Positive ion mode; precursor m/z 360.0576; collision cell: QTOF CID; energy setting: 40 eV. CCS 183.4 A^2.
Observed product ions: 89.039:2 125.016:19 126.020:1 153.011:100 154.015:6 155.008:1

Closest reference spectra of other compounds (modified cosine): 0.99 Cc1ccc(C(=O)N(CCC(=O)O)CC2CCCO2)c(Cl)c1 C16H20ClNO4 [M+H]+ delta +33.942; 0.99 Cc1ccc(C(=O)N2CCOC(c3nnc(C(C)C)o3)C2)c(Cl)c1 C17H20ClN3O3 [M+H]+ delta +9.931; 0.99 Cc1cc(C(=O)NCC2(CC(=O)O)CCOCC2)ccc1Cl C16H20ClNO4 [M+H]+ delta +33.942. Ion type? [M+H]+. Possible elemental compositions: C17H14ClN3O2S (+2.2 ppm), C16H19Cl2NO2S (-2.9 ppm), C13H10N7O4P (-8.0 ppm); 130 CHNOPSFCl formulas within 10 ppm. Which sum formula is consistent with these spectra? C17H14ClN3O2S. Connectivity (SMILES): COc1cccc(-c2nsc(NC(=O)c3cccc(C)c3Cl)n2)c1.
